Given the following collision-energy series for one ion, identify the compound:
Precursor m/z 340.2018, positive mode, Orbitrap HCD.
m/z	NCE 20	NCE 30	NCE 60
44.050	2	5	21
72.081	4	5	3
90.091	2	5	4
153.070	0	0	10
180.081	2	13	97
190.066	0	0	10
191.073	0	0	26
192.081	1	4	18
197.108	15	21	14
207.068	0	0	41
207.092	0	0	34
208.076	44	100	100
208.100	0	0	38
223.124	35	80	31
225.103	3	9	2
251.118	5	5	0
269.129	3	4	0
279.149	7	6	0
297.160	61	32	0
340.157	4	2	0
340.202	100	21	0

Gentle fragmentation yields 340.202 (C20H26N3O2+) as the main ion, while stronger fragmentation makes 208.076 (C14H10NO+) the main ion.
1. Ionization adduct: [M+H]+
2. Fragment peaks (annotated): 297.160 C18H21N2O2+; 223.124 C15H15N2+; 208.100 C14H12N2+; 208.076 C14H10NO+; 207.092 C14H11N2+; 207.068 C14H9NO+; 197.108 C13H13N2+; 192.081 C14H10N+
3. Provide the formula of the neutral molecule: C20H25N3O2
4. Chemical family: Alkaloids and derivatives > Ergoline and derivatives > Lysergic acids and derivatives
5. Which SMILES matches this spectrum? CCC(CO)NC(=O)C1C=C2c3cccc4[nH]cc(c34)CC2N(C)C1
6. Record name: methylergonovine
